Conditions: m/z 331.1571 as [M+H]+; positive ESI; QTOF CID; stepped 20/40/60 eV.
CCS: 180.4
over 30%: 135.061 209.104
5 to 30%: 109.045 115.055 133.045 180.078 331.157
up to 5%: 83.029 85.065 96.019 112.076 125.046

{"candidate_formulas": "C11H27ClN4O3S (+1.8 ppm), C17H19FN4O2 (+1.9 ppm), C10H24F2N6S2 (+8.0 ppm); 50 CHNOPSFCl formulas within 10 ppm", "formula": "C17H19FN4O2", "fragments": "209.104 C9H13N4O2+; 180.078 C8H10N3O2+; 135.061 C9H8F+; 133.045 C9H6F+; 115.055 C9H7+", "smiles": "CC1(Cn2cc(C(=O)N3CCC3c3ccccc3F)nn2)COC1"}
